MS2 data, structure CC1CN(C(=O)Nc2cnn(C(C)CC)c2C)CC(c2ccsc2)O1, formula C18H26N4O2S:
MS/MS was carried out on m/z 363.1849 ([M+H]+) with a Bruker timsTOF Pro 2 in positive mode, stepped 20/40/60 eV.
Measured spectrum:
strong (>30%): 363.1859 [C18H27N4O2S+] 180.1140 [C9H14N3O+] 124.0511 [C5H6N3O+]
medium (5-30%): 307.1231 [C14H19N4O2S+] 184.0799 [C9H14NOS+] 166.0692 [C9H12NS+] 111.0270 [C6H7S+] 97.0113 [C5H5S+]
